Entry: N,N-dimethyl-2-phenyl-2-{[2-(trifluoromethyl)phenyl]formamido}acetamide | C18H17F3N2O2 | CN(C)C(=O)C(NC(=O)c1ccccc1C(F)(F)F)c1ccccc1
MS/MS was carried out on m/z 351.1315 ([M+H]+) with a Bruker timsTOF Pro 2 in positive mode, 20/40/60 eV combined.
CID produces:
n | M/Z | rel_int | Ion
1 | 173.021 | 999 | C8H4F3O+
2 | 145.026 | 441 | C7H4F3+
3 | 278.079 | 372 | C15H11F3NO+
4 | 134.096 | 52 | C9H12N+
5 | 306.072 | 33 | C16H11F3NO2+
